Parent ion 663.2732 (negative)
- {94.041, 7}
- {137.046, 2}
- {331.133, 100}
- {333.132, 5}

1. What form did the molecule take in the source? [2M-H]-
2. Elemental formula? C17H21ClN4O
3. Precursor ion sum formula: C34H41Cl2N8O2-
4. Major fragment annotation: 331.133 C17H20ClN4O-, 94.041 C4H4N3-
5. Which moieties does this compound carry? amide, benzene ring, aryl chloride
6. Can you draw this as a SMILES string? CC(NC(=O)C1(c2cccc(Cl)c2)CCCCC1)c1nc[nH]n1
7. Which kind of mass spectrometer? Bruker timsTOF Pro 2
8. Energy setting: 20/40/60 eV combined
9. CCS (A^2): 253.2
